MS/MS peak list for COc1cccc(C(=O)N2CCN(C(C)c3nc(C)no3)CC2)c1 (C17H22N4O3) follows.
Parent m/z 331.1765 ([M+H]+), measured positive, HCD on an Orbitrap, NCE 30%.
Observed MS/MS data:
> 30 %: [135.0437 [C8H7O2+]; 247.1440 [C14H19N2O2+]]
5–30 %: [124.1116; 178.0861 [C10H12NO2+]; 204.1016 [C12H14NO2+]]
≤ 5 %: [74.0594; 158.1172; 331.1744 [C17H23N4O3+]]
